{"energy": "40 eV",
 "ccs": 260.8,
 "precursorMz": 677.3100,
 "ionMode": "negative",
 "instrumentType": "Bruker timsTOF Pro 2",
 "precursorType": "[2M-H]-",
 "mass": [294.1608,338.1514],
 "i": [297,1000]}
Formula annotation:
C19H21N3O3
Write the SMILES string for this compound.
O=C(O)c1ccccc1C1CCN(C(=O)c2n[nH]c3c2CCC3)CC1
